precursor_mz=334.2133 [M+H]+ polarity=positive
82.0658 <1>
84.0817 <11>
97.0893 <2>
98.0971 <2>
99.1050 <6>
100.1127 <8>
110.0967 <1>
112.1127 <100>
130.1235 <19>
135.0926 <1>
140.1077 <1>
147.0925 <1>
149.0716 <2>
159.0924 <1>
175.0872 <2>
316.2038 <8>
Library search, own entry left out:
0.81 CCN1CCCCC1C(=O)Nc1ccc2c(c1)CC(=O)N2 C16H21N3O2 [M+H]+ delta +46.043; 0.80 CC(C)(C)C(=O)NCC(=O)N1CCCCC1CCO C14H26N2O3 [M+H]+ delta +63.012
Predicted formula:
C18H27N3O3
Precursor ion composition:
C18H28N3O3+
Deduced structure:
CCN(CC(=O)N1c2ccccc2NC(=O)CC1C)CC(C)(C)O
Common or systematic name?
5-{2-[ethyl(2-hydroxy-2-methylpropyl)amino]acetyl}-4-methyl-2,3,4,5-tetrahydro-1H-1,5-benzodiazepin-2-one
MS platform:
Bruker timsTOF Pro 2
Which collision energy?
40 eV
Collision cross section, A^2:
176.3
